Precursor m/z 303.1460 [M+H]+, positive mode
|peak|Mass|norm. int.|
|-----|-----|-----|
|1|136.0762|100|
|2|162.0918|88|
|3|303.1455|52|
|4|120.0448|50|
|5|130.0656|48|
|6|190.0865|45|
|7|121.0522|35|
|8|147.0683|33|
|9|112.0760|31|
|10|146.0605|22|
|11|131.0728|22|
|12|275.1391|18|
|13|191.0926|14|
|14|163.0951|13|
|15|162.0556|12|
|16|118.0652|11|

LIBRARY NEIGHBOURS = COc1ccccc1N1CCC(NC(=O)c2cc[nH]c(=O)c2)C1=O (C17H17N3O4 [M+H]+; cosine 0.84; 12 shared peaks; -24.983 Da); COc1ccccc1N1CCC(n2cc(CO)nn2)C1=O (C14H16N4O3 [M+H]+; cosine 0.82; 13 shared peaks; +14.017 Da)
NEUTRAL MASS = 302.1379
CANDIDATE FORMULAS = C12H25ClF2N2S (-2.6 ppm), C15H18N4O3 (+2.8 ppm), C13H20F2N4S (+3.5 ppm), C11H22F3N2O2P (+5.4 ppm), C15H21ClF2N2 (+8.6 ppm); 31 CHNOPSFCl formulas within 10 ppm
FORMULA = C15H18N4O3
SMILES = COc1ccccc1N1CCC(n2cc(CCO)nn2)C1=O
INSTRUMENT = Bruker timsTOF Pro 2
COLLISION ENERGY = stepped 20/40/60 eV
CCS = 173.8
